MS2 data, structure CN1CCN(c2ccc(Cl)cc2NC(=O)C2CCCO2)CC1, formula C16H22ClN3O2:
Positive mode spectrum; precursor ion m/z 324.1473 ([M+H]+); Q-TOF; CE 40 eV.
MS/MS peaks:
high (30-100%): m/z 71.050; 169.054; 179.038; 226.111; 234.080; 235.088; 324.148
mid (5-30%): m/z 166.029; 167.037; 192.045; 223.087; 224.095
